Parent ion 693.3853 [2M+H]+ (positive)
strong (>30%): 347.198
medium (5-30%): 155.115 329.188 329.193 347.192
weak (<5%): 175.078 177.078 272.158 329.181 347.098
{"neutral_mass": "346.1893", "formula": "C19H26N2O4", "smiles": "CNC(=O)CC1(O)CCCN(C(=O)c2cccc3c2OCC3(C)C)C1", "instrument": "Bruker timsTOF Pro 2", "collision_energy": "40 eV", "ccs": "271.0"}
